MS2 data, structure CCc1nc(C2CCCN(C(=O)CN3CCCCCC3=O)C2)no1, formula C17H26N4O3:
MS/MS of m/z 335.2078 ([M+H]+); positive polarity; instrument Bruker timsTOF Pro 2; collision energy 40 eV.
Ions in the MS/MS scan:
medium [5 to 30%]:
154.087 [C8H12NO2+], 182.130 [C9H16N3O+]
strong [over 30%]:
98.097 [C6H12N+], 126.092 [C7H12NO+]
